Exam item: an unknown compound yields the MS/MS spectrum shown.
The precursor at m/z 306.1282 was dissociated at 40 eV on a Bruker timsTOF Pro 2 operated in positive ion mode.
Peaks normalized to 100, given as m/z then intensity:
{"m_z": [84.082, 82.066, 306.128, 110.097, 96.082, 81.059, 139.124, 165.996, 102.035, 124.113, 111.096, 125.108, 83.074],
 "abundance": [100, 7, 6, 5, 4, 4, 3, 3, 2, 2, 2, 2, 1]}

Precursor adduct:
[M+H]+
What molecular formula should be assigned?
C15H19N3O2S
Structural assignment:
CC1CN2CCCC2CN1S(=O)(=O)c1cccc(C#N)c1
